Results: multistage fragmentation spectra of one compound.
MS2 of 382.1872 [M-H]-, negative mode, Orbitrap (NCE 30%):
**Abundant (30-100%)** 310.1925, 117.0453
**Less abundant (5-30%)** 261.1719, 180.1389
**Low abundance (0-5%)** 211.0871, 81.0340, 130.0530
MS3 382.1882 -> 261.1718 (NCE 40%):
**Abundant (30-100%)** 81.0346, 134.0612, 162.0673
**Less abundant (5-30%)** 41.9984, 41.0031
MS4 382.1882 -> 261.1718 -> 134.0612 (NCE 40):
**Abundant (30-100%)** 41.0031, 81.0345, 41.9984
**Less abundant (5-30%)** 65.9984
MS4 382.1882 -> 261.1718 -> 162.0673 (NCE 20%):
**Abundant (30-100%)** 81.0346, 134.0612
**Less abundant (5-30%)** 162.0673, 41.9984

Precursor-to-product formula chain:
C20H24N5O3- -(C6H3NO2)-> C14H21N4O- -(C6H13N)-> C8H8N3O-
- Molecular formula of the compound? C20H25N5O3
- What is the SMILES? CC1CCCN(C(=O)C(Cc2cn(-c3cncc(C(=O)O)c3)nn2)C2CC2)C1
